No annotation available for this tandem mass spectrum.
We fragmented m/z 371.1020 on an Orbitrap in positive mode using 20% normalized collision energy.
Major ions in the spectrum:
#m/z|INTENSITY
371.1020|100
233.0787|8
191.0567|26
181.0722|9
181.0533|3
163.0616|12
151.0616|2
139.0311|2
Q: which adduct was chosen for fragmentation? [M+H]+
Enter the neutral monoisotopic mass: 370.0945
Formula, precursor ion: C17H16ClN6O2+
Main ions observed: 233.0787 C9H9N6O2+, 163.0616 C7H7N4O+
Suggest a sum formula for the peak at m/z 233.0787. C9H9N6O2+
Which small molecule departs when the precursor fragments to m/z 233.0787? C8H7Cl
What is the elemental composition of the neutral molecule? C17H15ClN6O2
Determine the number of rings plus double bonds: 13
Which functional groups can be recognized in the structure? benzene ring; imidazole; pyrimidine; aryl chloride
Annotation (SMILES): c1cc(CCc2noc(Cn3cnc4ncn(C)c4c3=O)n2)ccc1Cl
